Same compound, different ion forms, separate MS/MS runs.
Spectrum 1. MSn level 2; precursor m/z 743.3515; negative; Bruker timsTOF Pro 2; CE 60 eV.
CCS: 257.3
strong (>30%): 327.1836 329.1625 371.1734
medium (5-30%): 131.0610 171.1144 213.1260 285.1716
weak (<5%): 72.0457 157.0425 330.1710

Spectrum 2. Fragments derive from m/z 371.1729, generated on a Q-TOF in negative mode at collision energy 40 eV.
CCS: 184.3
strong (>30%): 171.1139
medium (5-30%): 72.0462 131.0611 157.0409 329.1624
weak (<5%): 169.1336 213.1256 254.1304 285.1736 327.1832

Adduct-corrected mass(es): 372.1794 from 743.3515 as [2M-H]-, 372.1802 from 371.1729 as [M-H]-.
- Based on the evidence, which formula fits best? C19H24N4O4
- Main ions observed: from the [2M-H]- precursor, 329.1625 C17H21N4O3-; 327.1836 C18H23N4O2-; 213.1260 C10H17N2O3-; 171.1144 C8H15N2O2-; 131.0610 C8H7N2-
- Canonical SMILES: CC(=O)N(CC(=O)O)C1CCCN(C(=O)Cc2cn3ccccc3n2)CC1
- What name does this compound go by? 2-{N-[1-(2-{imidazo[1,2-a]pyridin-2-yl}acetyl)azepan-4-yl]acetamido}acetic acid
